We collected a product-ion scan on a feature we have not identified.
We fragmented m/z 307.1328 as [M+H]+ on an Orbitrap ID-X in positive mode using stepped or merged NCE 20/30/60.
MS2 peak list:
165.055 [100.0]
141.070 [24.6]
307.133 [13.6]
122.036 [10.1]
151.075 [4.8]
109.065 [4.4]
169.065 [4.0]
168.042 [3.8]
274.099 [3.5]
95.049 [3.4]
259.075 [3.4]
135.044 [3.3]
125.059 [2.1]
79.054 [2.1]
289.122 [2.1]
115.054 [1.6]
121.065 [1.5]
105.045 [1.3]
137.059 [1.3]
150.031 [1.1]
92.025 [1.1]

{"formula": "C20H18O3", "smiles": "COc1ccc(C(=O)Cc2ccc3ccccc3c2)c(OC)c1", "name": "1-(2,4-dimethoxyphenyl)-2-(2-naphthyl)ethanone"}
